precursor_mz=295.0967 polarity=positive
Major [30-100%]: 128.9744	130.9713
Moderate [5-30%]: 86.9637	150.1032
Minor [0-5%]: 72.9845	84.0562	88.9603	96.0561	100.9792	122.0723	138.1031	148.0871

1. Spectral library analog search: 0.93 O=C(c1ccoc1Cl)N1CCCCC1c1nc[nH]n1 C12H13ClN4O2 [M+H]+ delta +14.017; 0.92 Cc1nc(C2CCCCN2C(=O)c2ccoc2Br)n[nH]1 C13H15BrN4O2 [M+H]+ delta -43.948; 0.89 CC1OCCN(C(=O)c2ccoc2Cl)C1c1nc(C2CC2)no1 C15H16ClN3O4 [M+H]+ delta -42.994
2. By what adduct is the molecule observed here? [M+H]+
3. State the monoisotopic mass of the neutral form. 294.0884
4. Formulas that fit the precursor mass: C8H18ClF3N4S (+0.5 ppm), C13H15ClN4O2 (+3.6 ppm), C8H15ClF4N4O (+8.1 ppm); 48 CHNOPSFCl formulas within 10 ppm
5. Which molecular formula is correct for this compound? C13H15ClN4O2
6. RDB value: 8
7. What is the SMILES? c1(C)nc(C2CCCCN2C(=O)c2ccoc2Cl)n[nH]1
8. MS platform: Bruker timsTOF Pro 2
9. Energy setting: 40 eV
10. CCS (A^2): 163.9
